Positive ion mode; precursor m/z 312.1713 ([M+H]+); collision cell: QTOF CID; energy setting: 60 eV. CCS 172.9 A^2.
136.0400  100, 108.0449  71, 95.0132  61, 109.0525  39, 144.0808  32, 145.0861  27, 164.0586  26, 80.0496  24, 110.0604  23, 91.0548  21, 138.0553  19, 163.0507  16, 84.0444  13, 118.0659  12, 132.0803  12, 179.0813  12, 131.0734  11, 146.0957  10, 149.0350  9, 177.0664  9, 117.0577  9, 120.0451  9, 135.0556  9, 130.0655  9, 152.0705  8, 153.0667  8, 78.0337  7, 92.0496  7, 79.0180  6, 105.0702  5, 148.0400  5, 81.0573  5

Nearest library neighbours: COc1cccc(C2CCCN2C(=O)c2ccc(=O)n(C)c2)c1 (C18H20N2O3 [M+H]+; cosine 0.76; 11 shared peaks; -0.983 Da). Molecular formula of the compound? C18H21N3O2. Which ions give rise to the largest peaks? 136.0400 C7H6NO2+, 109.0525 C6H7NO+, 108.0449 C6H6NO+. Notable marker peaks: 91.0548 = benzyl/tropylium. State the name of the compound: 5-(1,3-dimethyl-2,3,4,5-tetrahydro-1H-1,4-benzodiazepine-4-carbonyl)-1-methyl-1,2-dihydropyridin-2-one. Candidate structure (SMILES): CC1CN(C)c2ccccc2CN1C(=O)c1ccc(=O)n(C)c1.
